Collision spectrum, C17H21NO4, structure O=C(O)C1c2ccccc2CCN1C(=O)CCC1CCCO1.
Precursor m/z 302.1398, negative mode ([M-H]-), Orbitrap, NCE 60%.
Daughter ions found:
30-100%	130.0664, 41.9983, 125.0611
5-30%	52.0191, 41.0031, 132.0820, 101.0396, 95.0503, 116.0510, 58.0297, 115.0556, 158.0614, 97.0296, 105.0713, 128.0511
